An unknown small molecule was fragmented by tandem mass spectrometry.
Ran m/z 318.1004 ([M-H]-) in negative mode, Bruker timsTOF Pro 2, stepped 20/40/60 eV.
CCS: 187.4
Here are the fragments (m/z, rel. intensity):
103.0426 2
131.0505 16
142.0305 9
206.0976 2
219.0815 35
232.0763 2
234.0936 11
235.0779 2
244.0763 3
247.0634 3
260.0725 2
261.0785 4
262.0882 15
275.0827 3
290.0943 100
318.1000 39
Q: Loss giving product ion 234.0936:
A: CN4O
Q: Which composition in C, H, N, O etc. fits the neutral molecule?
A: C17H13N5O2
Q: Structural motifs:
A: amide, benzene ring, furan
Q: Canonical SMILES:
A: Cc1ccc2oc(C(=O)Nc3cccc(-c4nnn[nH]4)c3)cc2c1
